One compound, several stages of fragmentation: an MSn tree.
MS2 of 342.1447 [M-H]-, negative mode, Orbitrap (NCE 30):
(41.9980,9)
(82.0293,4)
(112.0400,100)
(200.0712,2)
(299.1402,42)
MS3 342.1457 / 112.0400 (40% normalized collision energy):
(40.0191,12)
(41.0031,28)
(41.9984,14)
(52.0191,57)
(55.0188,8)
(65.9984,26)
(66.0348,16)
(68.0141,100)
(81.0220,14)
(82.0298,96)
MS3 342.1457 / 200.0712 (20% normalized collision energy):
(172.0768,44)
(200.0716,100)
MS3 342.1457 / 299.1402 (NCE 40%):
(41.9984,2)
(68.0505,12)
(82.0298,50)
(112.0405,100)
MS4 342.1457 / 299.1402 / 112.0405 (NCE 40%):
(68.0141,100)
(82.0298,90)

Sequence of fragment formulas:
C18H20N3O4-, minus CHNO gives C17H19N2O3-
1. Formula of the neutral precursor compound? C18H21N3O4
2. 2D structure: O=C(NCc1cn(CCO)c(=O)[nH]c1=O)c1ccc2c(c1)CCCC2
